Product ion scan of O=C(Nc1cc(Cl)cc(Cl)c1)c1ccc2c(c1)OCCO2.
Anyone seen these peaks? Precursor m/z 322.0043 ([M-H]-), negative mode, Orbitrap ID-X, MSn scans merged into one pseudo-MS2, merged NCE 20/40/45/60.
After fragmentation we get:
Ion m/z: 69.0344,79.0190,81.0344,105.0220,107.0138,159.9724,293.9730,322.0043
I: 0.08,0.11,0.06,0.40,0.16,0.06,0.46,1.00
